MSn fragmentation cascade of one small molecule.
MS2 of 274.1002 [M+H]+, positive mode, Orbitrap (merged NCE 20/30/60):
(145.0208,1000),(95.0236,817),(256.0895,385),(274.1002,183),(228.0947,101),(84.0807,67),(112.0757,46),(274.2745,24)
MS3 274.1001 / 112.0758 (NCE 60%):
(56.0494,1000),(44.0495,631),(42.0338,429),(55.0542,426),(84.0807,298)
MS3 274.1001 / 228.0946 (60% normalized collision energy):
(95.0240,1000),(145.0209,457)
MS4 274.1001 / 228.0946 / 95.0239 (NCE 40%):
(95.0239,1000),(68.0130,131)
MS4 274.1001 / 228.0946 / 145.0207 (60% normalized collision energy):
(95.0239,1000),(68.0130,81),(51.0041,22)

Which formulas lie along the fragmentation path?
C11H14F2N3O3+, minus C5H4F2N2O2 gives C6H10NO+
C11H14F2N3O3+, minus CH2O2 gives C10H12F2N3O+, minus C6H9F2N gives C4H3N2O+
C11H14F2N3O3+, minus CH2O2 gives C10H12F2N3O+, minus C5H9N gives C5H3F2N2O+
formula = C11H13F2N3O3
smiles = O=C(O)C1CCCN(C(=O)c2cnn(C(F)F)c2)C1
